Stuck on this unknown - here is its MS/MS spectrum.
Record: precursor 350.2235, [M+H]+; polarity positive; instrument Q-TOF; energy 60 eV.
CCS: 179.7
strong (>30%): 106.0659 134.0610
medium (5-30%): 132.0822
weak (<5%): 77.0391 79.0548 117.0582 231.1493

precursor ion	C22H28N3O+
fragments	134.0610 C8H8NO+, 132.0822 C9H10N+, 106.0659 C7H8N+
formula	C22H27N3O
smiles	NC(=O)c1ccc(CN2CCC(CN3CCc4ccccc43)CC2)cc1
